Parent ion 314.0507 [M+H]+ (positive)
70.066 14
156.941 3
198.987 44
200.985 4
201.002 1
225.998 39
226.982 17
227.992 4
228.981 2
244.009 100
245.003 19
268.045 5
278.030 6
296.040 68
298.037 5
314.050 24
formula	C12H16BrN3O2
fragments	296.040 C12H15BrN3O+, 244.009 C8H11BrN3O+, 226.982 C8H8BrN2O+, 225.998 C8H9BrN3+, 198.987 C7H8BrN2+
neutral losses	H2O (water) to 296.040
rdbe	6
smiles	C=CC(CO)NC(=O)c1nc(C(C)C)ncc1Br
instrument	Bruker timsTOF Pro 2
collision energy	20 eV
ccs	162.7
